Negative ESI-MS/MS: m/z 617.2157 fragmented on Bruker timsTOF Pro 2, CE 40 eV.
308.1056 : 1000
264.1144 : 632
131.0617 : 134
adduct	[2M-H]-
neutral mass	309.1113
formula	C17H15N3O3
name	2-methyl-4-(2-{1H-pyrrolo[2,3-b]pyridin-3-yl}acetamido)benzoic acid
smiles	Cc1cc(NC(=O)Cc2c[nH]c3ncccc23)ccc1C(=O)O
